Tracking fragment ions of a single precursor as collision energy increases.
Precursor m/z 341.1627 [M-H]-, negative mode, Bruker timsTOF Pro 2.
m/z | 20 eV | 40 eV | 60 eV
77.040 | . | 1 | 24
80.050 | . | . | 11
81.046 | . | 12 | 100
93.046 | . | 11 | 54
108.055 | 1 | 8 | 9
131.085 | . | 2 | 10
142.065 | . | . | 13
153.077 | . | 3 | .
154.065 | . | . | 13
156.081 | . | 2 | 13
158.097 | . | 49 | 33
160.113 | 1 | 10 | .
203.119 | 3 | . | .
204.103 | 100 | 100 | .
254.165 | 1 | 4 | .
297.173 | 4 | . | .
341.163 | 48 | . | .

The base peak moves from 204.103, C12H14NO2-, at the lowest energy to 81.046, C4H5N2-, at the highest.
Neutral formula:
C18H22N4O3
Resolved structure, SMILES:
Cc1n[nH]cc1CNC(=O)N1CCC(c2ccccc2C(=O)O)CC1
So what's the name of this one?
2-(1-{[(3-methyl-1H-pyrazol-4-yl)methyl]carbamoyl}piperidin-4-yl)benzoic acid
